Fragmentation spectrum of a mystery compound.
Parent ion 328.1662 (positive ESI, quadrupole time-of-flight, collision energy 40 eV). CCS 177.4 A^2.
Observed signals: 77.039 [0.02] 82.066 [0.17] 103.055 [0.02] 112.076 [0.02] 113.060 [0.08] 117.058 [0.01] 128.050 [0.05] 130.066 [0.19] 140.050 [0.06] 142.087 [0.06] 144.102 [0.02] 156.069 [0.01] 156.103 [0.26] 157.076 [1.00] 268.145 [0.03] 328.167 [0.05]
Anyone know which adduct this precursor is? [M+H]+. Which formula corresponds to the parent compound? C18H21N3O3. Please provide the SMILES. COC(=O)C1CCN(C(=O)Cn2ccc(-c3ccccc3)n2)CC1.
